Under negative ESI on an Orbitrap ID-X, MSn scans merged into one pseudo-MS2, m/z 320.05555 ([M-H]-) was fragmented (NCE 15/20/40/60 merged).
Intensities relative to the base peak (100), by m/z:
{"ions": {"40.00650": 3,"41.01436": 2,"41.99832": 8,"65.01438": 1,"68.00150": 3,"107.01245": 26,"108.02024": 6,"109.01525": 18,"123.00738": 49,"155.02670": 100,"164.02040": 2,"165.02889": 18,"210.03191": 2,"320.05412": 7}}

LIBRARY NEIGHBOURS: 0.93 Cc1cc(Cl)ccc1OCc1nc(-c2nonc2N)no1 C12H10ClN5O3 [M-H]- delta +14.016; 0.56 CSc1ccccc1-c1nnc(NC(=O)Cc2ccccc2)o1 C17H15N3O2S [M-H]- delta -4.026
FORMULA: C13H12ClN5O3
FRAGMENTS: 165.02889 C5H3N5O2-, 155.02670 C8H8ClO-, 109.01525 C3HN4O-
RDBE: 10
SMILES: Cc1cc(OCc2nc(-c3nonc3N)no2)cc(C)c1Cl
